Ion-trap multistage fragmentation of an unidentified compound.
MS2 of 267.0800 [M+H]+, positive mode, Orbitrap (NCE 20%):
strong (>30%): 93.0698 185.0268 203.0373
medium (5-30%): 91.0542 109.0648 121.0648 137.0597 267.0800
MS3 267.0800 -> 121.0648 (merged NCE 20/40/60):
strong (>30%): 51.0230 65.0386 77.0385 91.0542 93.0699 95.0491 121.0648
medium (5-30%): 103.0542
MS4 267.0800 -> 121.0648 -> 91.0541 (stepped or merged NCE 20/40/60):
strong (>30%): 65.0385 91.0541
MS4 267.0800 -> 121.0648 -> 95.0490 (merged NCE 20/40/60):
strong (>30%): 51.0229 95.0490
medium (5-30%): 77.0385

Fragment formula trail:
C12H15N2O3S+ -(C4H6N2O2S)-> C8H9O+ -(CH2O)-> C7H7+
C12H15N2O3S+ -(C4H6N2O2S)-> C8H9O+ -(C2H2)-> C6H7O+
Neutral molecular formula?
C12H14N2O3S
Propose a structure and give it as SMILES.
COc1ccc(C)cc1S(=O)(=O)n1ccc(C)n1
